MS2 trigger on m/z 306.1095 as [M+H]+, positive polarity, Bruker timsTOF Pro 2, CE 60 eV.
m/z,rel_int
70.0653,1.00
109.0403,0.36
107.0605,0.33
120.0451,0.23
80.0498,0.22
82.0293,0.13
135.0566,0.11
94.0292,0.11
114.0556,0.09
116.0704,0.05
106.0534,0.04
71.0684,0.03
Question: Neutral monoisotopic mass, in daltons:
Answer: 305.1012
Question: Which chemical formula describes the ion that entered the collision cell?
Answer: C14H16N3O5+
Question: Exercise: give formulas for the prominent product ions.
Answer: 120.0451 C7H6NO+, 109.0403 C5H5N2O+, 107.0605 C6H7N2+, 80.0498 C5H6N+, 70.0653 C4H8N+
Question: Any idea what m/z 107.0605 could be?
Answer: C6H7N2+
Question: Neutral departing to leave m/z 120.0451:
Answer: C7H10N2O4
Question: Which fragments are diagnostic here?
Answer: 70.0653 = pyrrolinium (proline/pyrrolidine immonium)
Question: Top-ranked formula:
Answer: C14H15N3O5
Question: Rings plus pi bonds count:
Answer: 9
Question: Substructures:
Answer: carboxylic acid, amide, pyrrolidine, furan
Question: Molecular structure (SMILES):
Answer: O=C(CCc1nc(-c2ccoc2)no1)N1CCCC1C(=O)O
